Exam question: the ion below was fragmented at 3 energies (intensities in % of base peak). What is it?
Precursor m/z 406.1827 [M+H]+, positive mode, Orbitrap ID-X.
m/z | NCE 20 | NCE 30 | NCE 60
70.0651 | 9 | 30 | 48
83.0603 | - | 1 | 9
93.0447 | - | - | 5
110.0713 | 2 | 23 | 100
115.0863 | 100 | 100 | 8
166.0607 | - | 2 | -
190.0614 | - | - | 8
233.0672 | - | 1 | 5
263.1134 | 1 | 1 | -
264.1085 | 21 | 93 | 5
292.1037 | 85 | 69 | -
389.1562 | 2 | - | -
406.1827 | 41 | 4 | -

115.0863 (C5H11N2O+) is most intense at low collision energy but is overtaken by 110.0713 (C5H8N3+) at high collision energy.
fragments	292.1037 C12H14N5O4+, 264.1085 C11H14N5O3+, 115.0863 C5H11N2O+, 110.0713 C5H8N3+, 70.0651 C4H8N+
formula	C17H23N7O5
class	Carboxylic acids and derivatives / Amino acids, peptides, and analogues
name	Taltirelin
smiles	CN1C(=O)CC(C(=O)NC(Cc2cnc[nH]2)C(=O)N2CCCC2C(N)=O)NC1=O
